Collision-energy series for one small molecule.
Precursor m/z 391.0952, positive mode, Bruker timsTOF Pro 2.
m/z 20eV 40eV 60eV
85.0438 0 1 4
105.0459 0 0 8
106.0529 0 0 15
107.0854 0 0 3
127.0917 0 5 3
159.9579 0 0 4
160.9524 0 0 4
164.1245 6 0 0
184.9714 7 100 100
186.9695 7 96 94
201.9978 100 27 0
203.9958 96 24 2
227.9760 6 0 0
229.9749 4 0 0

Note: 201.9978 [C6H9BrN3+] is the top peak at low CE, replaced by 184.9714 [C6H6BrN2+] once the energy is high.
Ion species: [M+H]+
Assigned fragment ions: 201.9978 C6H9BrN3+, 184.9714 C6H6BrN2+, 106.0529 C6H6N2+
Molecular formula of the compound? C15H21BrF2N4O
Structure, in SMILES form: CC(NC(=O)NC(C)C1CCC(F)(F)CC1)c1ncc(Br)cn1
